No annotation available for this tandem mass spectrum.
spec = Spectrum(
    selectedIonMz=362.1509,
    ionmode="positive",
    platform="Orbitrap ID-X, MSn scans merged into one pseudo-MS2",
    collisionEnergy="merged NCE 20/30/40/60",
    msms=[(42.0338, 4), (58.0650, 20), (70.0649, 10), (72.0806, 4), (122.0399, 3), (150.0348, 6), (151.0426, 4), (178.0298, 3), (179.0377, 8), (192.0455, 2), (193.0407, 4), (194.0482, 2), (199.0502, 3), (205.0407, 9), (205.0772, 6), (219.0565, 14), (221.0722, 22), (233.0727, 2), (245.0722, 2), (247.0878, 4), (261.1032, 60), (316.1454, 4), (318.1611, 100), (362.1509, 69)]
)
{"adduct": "[M+H]+", "neutral_mass": "361.1438", "precursor_ion": "C18H21FN3O4+", "fragments": "318.1611 C17H21FN3O2+; 261.1032 C14H14FN2O2+; 221.0722 C11H10FN2O2+; 219.0565 C11H8FN2O2+; 205.0407 C10H6FN2O2+; 179.0377 C9H6FNO2+; 70.0649 C4H8N+; 58.0650 C3H8N+", "neutral_losses": "CO2 (carbon dioxide) to 318.1611", "formula": "C18H20FN3O4", "rdbe": "10", "class": "Quinoline carboxylic acids", "groups": "carboxylic acid, tertiary amine, aniline nitrogen, benzene ring, pyridine, piperazine, aryl fluoride", "smiles": "CC1COc2c(N3CCN(C)CC3)c(F)cc3c(=O)c(C(=O)O)cn1c23", "name": "Levofloxacin", "reported_from": "Streptomyces hygroscopicus"}
